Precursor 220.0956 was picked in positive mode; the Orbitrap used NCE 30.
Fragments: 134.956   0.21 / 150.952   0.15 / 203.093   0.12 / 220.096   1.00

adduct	[M]+
candidate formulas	C10H12N4O2 (+0.6 ppm), C10H20OS2 (+2.7 ppm), C5H13ClN8 (+4.4 ppm); 4 CHNOPSFCl formulas within 5 ppm
formula	C10H12N4O2
